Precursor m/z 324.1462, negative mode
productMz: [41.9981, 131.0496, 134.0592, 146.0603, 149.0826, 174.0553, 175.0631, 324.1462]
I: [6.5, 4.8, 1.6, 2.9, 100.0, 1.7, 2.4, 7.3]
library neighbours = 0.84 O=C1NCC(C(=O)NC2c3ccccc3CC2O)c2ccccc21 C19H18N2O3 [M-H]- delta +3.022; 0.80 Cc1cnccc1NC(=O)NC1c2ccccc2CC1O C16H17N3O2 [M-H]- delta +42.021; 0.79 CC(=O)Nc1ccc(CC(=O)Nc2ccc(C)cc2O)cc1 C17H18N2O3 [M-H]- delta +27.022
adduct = [M-H]-
candidate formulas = C9H23N7O4S (+0.8 ppm), C17H19N5O2 (-1.2 ppm), C14H25F2NO3S (+3.6 ppm); 16 CHNOPSFCl formulas within 5 ppm
formula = C17H19N5O2
fragments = 149.0826 C7H9N4-; 131.0496 C9H7O-; 41.9981 CNO-
diagnostic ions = 41.9981 = cyanate
smiles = c12c(CC)nn(C)c1n[nH]c2NC(=O)C1CCc2cccc(O)c21
instrument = Orbitrap ID-X
collision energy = 30% (normalized)
